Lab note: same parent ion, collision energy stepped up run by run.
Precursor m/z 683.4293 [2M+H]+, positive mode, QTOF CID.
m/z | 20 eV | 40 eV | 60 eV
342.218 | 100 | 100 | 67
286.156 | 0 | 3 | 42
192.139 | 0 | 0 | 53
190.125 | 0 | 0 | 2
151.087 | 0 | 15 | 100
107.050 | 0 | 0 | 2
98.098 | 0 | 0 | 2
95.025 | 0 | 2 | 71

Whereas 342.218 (C20H28N3O2+) is the most intense fragment under gentle conditions, 151.087 (C8H11N2O+) prevails under harsh ones.
- Product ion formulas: 342.218 C20H28N3O2+, 286.156 C16H20N3O2+, 192.139 C12H18NO+, 151.087 C8H11N2O+, 95.025 C4H3N2O+
- Which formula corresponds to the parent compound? C20H27N3O2
- Structural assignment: CC(C)(C)n1cc(C(=O)N2CCC(COc3ccccc3)CC2)cn1
